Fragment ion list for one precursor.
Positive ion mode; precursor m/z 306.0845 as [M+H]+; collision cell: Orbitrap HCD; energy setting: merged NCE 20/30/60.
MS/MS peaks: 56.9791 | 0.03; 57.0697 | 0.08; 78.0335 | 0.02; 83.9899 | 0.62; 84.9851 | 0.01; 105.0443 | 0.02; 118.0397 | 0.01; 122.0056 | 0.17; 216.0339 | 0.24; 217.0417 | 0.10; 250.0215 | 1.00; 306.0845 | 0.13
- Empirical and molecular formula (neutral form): C13H15N5S2
- Putative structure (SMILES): CC(C)(C)SCc1nnc2sc(-c3cccnc3)nn12
